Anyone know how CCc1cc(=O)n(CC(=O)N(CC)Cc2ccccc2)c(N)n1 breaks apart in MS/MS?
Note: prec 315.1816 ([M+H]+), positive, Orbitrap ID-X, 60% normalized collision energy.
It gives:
(55.0176, 3)
(91.0539, 36)
(110.0597, 11)
(123.0549, 28)
(124.0865, 3)
(152.0815, 100)
(180.0765, 11)
